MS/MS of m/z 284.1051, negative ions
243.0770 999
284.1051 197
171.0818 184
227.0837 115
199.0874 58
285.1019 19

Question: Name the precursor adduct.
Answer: [M-H]-
Question: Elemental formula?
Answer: C15H15N3O3
Question: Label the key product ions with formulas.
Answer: 171.0818 C12H11O-
Question: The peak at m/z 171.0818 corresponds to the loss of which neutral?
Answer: C3H3N3O2
Question: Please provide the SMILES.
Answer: Cc1cc2oc(C(=O)Nc3nonc3C)c(C)c2cc1C
Question: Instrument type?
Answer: Bruker timsTOF Pro 2
Question: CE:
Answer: 20 eV
Question: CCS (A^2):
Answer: 172.2
